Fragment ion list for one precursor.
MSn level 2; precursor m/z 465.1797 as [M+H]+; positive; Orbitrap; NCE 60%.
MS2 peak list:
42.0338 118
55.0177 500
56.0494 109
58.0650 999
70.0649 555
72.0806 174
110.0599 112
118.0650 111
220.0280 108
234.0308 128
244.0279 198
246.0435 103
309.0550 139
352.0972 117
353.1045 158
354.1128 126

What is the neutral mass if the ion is [M+H]+? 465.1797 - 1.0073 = 464.1724 Da.
A 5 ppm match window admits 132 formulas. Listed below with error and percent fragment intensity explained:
C23H25N6O3P -0.3 ppm, 93%
C24H25ClN6O2 -0.7 ppm, 100%
C22H21FN8O3 +0.8 ppm, 96%
C15H29N8O5PS +1.1 ppm, 96%
Highest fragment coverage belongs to C24H25ClN6O2, which deviates by -0.7 ppm and has RDBE 15.
Reading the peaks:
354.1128 C18H17ClN5O+, loss of C6H9NO
352.0972 C18H15ClN5O+, loss of C6H11NO
309.0550 C16H10ClN4O+, loss of C8H16N2O
244.0279 C12H7ClN3O+, loss of C12H19N3O
72.0806 C4H10N+, loss of C20H16ClN5O2
70.0649 C4H8N+, loss of C20H18ClN5O2
58.0650 C3H8N+, loss of C21H18ClN5O2
55.0177 C3H3O+, loss of C21H23ClN6O
42.0338 C2H4N+, loss of C22H22ClN5O2
Q: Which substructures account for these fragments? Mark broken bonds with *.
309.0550 *Nc1cccc(Oc2nc(Nc3ccc(*)cc3)ncc2Cl)c1
55.0177 *C(=O)C=C
The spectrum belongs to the C24H25ClN6O2 compound C=CC(=O)Nc1cccc(Oc2nc(Nc3ccc(N4CCN(C)CC4)cc3)ncc2Cl)c1.
